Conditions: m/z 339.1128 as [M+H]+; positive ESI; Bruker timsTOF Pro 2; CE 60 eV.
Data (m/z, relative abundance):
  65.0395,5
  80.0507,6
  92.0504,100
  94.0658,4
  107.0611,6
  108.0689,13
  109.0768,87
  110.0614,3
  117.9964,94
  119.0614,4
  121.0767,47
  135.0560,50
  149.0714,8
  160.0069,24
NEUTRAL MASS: 338.1049
CANDIDATE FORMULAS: C15H19F4O2P (-1.1 ppm), C14H18N4O4S (+1.9 ppm), C12H21ClFN4O2P (-5.8 ppm), C16H22ClF3S (-8.2 ppm); 83 CHNOPSFCl formulas within 10 ppm
FORMULA: C14H18N4O4S
FRAGMENTS: 135.0560 C7H7N2O+, 121.0767 C7H9N2+, 117.9964 C3H4NO2S+, 109.0768 C6H9N2+, 92.0504 C6H6N+
GROUPS: amide; sulfonamide; pyridine
SMILES: Cc1ccc(NC(=O)CN(C)S(=O)(=O)c2c(C)noc2C)nc1
